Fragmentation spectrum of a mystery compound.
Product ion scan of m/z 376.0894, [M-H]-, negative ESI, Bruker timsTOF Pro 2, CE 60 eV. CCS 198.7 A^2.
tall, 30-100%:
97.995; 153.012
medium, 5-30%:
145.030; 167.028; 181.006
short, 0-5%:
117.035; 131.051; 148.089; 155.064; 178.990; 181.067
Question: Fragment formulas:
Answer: 181.006 C9H6ClO2-, 178.990 C9H4ClO2-, 167.028 C9H8ClO-, 153.012 C6H5N2OS-, 145.030 C9H5O2-, 97.995 C3H2N2S-
Question: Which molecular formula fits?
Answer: C18H20ClN3O2S
Question: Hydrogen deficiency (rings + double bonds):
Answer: 10
Question: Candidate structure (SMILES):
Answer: O=C(Nc1ncc(C2CCNCC2)s1)C1COc2ccc(Cl)cc2C1
